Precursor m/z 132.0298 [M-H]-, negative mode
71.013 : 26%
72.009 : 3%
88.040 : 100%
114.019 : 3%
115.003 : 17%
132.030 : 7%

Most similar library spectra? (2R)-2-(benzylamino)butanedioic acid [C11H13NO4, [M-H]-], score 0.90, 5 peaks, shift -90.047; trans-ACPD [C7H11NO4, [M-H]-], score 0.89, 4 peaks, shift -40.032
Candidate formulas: C4H7NO4 (-3.2 ppm)
From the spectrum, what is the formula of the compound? C4H7NO4
Q: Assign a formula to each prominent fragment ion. 115.003 C4H3O4-, 88.040 C3H6NO2-, 71.013 C3H3O2-
Which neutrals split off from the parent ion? H3N (ammonia) to 115.003, CO2 (carbon dioxide) to 88.040
Classify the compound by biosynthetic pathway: Amino acids and Peptides > Small peptides
Functional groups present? carboxylic acid; primary amine
Proposed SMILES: NC(CC(=O)O)C(=O)O
It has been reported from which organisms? Caenorhabditis elegans, Homo sapiens, Escherichia coli and others
MS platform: Orbitrap ID-X
CE: NCE 30
